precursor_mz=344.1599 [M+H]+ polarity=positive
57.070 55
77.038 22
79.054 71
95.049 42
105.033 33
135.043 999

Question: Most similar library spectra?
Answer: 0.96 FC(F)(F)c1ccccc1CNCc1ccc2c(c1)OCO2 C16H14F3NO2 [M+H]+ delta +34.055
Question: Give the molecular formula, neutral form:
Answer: C18H21N3O4
Question: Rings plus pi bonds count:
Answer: 10
Question: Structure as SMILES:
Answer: o1nc(C(C)(C)C)nc1C1CC(=O)N(Cc2ccc3c(c2)OCO3)C1
Question: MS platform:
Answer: Orbitrap ID-X
Question: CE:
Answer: NCE 60
